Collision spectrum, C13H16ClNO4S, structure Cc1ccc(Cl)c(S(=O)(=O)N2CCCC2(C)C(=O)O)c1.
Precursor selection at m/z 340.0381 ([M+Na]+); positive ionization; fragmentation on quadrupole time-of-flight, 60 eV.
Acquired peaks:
84.0810 (100),
166.0401 (94),
220.0596 (12),
300.9894 (16)
Collision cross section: 172.7
